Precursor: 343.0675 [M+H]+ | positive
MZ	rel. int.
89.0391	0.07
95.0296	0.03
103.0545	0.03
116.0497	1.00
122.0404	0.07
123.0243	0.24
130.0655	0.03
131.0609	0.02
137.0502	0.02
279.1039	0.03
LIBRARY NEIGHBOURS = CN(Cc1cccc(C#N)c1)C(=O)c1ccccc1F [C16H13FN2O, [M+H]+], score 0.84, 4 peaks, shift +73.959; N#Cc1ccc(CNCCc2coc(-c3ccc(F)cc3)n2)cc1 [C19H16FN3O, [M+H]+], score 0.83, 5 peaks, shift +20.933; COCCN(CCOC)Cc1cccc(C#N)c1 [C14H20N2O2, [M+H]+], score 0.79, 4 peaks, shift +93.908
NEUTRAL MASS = 342.0587
FORMULA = C16H11FN4O2S
GROUPS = sulfone, nitrile, benzene ring, aryl fluoride
SMILES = N#Cc1ccccc1CS(=O)(=O)c1nnc(-c2ccccc2F)[nH]1
NAME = 2-({[5-(2-fluorophenyl)-4H-1,2,4-triazol-3-yl]sulfonyl}methyl)benzonitrile
INSTRUMENT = Bruker timsTOF Pro 2
COLLISION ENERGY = 40 eV
CCS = 172.8
